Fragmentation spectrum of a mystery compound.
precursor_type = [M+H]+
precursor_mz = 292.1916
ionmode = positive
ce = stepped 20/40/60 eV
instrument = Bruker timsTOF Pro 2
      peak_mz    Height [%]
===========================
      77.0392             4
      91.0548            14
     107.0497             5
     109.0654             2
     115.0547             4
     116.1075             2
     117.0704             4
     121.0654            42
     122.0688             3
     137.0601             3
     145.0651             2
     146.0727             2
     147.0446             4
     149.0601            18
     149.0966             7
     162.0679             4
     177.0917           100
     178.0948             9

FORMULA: C17H25NO3
NAME: (1r,4r)-4-[(7-methoxy-2,3,4,5-tetrahydro-1-benzoxepin-5-yl)amino]cyclohexan-1-ol
SMILES: COc1ccc2c(c1)C(NC1CCC(O)CC1)CCCO2
